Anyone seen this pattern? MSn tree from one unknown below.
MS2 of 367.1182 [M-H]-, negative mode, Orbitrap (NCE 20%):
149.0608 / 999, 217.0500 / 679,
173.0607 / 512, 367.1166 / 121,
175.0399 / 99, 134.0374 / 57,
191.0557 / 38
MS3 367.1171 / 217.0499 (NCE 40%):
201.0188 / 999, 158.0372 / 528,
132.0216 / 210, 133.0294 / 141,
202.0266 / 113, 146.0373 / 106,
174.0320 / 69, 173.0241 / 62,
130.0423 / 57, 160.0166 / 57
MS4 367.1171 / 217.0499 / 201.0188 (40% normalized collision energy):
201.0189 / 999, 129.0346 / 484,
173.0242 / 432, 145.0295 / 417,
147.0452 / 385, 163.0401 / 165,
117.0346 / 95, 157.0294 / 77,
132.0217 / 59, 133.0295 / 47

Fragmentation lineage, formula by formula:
C21H19O6-, minus C9H10O2 gives C12H9O4-, minus CH4 gives C11H5O4-
Candidate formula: C21H20O6. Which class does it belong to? Diarylheptanoids / Linear diarylheptanoids. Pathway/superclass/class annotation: Shikimates and Phenylpropanoids; Diarylheptanoids. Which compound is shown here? (1E,4Z,6E)-5-hydroxy-1,7-bis(4-hydroxy-3-methoxyphenyl)hepta-1,4,6-trien-3-one. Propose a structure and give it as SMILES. COc1cc(C=CC(=O)C=C(O)C=Cc2ccc(O)c(OC)c2)ccc1O.
